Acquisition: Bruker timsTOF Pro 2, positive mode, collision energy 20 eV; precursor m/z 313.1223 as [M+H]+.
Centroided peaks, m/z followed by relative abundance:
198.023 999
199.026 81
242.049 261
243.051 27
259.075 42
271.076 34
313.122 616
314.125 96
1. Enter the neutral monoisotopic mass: 312.1144
2. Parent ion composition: C14H21N2O4S+
3. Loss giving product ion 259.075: C4H6
4. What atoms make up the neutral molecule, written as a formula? C14H20N2O4S
5. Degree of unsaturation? 6
6. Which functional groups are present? amide; sulfonamide; benzene ring; morpholine
7. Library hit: 3-(2-ethylmorpholine-4-carbonyl)-N-methylbenzene-1-sulfonamide
8. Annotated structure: CCC1CN(C(=O)c2cccc(S(=O)(=O)NC)c2)CCO1
